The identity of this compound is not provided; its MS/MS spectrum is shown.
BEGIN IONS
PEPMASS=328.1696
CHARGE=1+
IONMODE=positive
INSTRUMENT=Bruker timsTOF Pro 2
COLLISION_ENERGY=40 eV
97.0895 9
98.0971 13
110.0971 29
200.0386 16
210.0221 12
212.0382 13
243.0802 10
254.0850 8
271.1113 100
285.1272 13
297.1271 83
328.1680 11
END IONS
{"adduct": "[M+H]+", "formula": "C15H25N3O3S", "smiles": "CN1CCN(CCOc2ccc(S(N)(=O)=O)cc2)CC1(C)C"}
